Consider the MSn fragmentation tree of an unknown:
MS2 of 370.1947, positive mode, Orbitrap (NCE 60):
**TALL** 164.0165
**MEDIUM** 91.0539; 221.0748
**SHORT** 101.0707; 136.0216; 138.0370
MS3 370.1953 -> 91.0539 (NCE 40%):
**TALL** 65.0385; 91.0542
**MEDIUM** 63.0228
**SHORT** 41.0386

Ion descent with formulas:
C21H28N3OS+ -(C14H21N3OS)-> C7H7+
Question: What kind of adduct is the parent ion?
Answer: [M+H]+
Question: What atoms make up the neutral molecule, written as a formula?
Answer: C21H27N3OS
Question: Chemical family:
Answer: Thienopyrroles
Question: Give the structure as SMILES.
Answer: CC(C)N(CCCNC(=O)c1cc2sccc2n1C)Cc1ccccc1
